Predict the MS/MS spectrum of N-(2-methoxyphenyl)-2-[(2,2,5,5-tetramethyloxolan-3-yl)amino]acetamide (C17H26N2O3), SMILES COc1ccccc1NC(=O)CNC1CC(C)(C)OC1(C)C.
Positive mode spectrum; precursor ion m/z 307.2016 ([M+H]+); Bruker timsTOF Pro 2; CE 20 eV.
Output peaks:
peak_list = [(84.0810, 49, "C5H10N+"), (100.0764, 269, "C5H10NO+"), (109.1020, 65, "C8H13+"), (124.0766, 182, "C7H10NO+"), (156.1389, 93, "C9H18NO+"), (164.0718, 69, "C9H10NO2+"), (181.0976, 322, "C9H13N2O2+"), (233.1290, 204, "C13H17N2O2+"), (249.1597, 116, "C14H21N2O2+"), (251.1395, 999, "C13H19N2O3+"), (289.1920, 43, "C17H25N2O2+"), (307.2007, 175, "C17H27N2O3+")]
